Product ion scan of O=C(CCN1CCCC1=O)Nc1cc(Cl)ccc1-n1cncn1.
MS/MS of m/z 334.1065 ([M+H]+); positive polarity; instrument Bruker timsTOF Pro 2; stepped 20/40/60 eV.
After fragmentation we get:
LARGE | 98.061,140.071
MEDIUM | 70.066
SMALL | 195.045,231.045
CCS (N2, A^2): 173.1
